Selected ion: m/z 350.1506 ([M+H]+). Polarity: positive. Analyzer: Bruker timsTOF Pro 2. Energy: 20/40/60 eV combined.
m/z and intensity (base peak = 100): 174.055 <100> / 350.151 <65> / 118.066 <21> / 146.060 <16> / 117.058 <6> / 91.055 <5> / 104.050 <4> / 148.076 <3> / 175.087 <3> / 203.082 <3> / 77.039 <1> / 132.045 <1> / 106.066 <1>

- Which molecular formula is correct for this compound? C20H19N3O3
- Give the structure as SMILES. O=C1CCc2cc(C(=O)Nc3ccc(N4CCCC4=O)cc3)ccc2N1
